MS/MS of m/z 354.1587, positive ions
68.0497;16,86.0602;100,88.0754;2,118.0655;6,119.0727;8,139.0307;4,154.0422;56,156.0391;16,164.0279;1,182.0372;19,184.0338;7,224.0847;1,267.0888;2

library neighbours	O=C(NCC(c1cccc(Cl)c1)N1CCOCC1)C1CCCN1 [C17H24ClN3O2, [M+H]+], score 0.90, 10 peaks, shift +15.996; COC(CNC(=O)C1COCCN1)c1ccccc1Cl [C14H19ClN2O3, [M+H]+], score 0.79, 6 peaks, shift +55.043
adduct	[M+H]+
candidate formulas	C17H24ClN3O3 (+2.3 ppm), C10H21ClFN9O2 (+6.6 ppm), C12H22ClF2N7O (-8.0 ppm), C11H23N5O8 (-9.2 ppm); 55 CHNOPSFCl formulas within 10 ppm
formula	C17H24ClN3O3
precursor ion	C17H25ClN3O3+
smiles	O=C(NCC(c1cccc(Cl)c1)N1CCOCC1)C1CC(O)CN1
instrument	Bruker timsTOF Pro 2
collision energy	40 eV
ccs	182.7
